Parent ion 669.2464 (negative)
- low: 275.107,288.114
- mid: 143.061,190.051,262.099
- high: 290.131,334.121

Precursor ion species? [2M-H]-. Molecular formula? C19H17N3O3. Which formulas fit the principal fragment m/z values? 334.121 C19H16N3O3-; 290.131 C18H16N3O-; 262.099 C16H12N3O-. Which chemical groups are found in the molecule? carboxylic acid; amide; benzene ring; imidazole. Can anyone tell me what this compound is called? 3-{4-[4-(1H-imidazol-1-yl)benzamido]phenyl}propanoic acid. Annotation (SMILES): O=C(O)CCc1ccc(NC(=O)c2ccc(-n3ccnc3)cc2)cc1. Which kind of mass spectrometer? Bruker timsTOF Pro 2. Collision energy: 60 eV. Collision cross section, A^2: 255.4.
